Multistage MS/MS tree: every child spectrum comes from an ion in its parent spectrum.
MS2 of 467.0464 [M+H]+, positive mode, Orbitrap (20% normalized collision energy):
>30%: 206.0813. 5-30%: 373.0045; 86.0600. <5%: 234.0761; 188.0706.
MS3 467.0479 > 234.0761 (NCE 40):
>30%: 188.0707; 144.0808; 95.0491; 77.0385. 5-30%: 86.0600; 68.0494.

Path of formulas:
C19H20IN2O4+ -(C7H8IN)-> C12H12NO4+
Question: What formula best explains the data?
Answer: C19H19IN2O4
Question: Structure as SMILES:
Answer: Cc1cc(I)ccc1NC(=O)C1CC(O)CN1C(=O)Oc1ccccc1
Question: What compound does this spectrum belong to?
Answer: phenyl 4-hydroxy-2-[(4-iodo-2-methylphenyl)carbamoyl]pyrrolidine-1-carboxylate
